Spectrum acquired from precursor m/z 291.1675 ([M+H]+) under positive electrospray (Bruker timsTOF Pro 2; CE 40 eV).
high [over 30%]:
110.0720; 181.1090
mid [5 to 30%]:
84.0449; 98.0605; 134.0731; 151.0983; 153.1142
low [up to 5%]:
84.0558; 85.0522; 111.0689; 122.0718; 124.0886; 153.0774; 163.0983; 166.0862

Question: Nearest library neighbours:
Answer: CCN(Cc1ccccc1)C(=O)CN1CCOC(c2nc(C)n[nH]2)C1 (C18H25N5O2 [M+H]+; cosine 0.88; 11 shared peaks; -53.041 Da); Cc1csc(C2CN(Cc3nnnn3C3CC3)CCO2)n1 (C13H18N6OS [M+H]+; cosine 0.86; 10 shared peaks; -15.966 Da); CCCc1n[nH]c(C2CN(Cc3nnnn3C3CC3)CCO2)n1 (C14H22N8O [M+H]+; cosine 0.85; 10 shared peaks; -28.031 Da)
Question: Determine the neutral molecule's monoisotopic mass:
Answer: 290.1604
Question: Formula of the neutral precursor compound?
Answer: C12H18N8O
Question: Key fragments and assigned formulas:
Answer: 181.1090 C8H13N4O+, 153.1142 C7H13N4+, 151.0983 C7H11N4+, 110.0720 C5H8N3+, 98.0605 C5H8NO+
Question: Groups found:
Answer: tertiary amine, morpholine
Question: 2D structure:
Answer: Cc1n[nH]c(C2CN(Cc3nnnn3C3CC3)CCO2)n1
Question: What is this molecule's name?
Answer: 4-[(1-cyclopropyl-1H-1,2,3,4-tetrazol-5-yl)methyl]-2-(3-methyl-1H-1,2,4-triazol-5-yl)morpholine
